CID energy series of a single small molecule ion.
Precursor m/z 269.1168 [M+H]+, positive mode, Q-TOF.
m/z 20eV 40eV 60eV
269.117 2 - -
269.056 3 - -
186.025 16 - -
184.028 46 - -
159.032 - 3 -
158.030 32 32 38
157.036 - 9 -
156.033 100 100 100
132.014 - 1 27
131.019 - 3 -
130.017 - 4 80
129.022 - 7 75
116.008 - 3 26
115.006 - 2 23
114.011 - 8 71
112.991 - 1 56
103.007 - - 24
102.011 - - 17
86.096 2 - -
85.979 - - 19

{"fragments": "184.028 C7H7ClN3O+; 156.033 C6H7ClN3+; 130.017 C4H5ClN3+; 115.006 C4H4ClN2+; 112.991 C4H2ClN2+", "formula": "C12H17ClN4O", "smiles": "CC(Nc1ncc(Cl)cn1)C(=O)NC1CCCC1"}
